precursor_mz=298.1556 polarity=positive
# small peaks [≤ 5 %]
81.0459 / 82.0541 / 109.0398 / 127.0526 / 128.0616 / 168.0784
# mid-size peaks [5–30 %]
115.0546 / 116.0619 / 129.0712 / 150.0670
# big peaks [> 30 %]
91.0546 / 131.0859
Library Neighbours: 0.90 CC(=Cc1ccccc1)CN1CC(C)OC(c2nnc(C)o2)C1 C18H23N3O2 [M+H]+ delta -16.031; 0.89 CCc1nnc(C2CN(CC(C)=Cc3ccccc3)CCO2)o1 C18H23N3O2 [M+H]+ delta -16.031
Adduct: [M+H]+
Candidate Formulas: C17H19N3O2 (+2.0 ppm), C15H24NO3P (-3.6 ppm), C9H24ClN7S (-6.5 ppm), C10H24FN5S2 (+8.8 ppm); 22 CHNOPSFCl formulas within 10 ppm
Formula: C17H19N3O2
Fragments: 150.0670 C7H8N3O+; 131.0859 C10H11+; 129.0712 C10H9+; 116.0619 C9H8+; 91.0546 C7H7+
Smiles: COc1nccc(C(=O)N(C)CC2CCc3ccccc32)n1
Instrument: Bruker timsTOF Pro 2
Collision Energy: 40 eV
Ccs: 162.4
